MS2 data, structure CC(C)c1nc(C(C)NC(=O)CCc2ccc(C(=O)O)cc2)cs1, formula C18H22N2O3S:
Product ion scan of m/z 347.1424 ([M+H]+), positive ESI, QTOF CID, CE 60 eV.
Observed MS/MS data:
* (85.0110,21)
* (103.0544,2)
* (112.0222,9)
* (138.0381,74)
* (139.0456,100)
* (140.0333,3)
* (141.0411,6)
* (154.0693,47)
* (156.0653,3)
CCS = 174.5
